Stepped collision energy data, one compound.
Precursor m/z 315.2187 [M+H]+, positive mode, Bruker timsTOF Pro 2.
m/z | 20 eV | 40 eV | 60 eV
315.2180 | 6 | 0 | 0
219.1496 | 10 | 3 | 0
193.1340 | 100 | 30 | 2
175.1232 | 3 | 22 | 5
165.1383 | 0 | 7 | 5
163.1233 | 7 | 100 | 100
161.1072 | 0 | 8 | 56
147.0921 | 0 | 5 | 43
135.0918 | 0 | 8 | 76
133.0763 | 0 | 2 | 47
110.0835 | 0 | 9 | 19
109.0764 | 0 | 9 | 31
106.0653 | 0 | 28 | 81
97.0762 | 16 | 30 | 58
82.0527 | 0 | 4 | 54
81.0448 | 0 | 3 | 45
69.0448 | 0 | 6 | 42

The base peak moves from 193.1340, C11H17N2O+, at the lowest energy to 163.1233, C10H15N2+, at the highest.
Chemical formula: C18H26N4O. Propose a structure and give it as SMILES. CCn1ccnc1C(NCc1cccnc1C)C1CCOCC1.
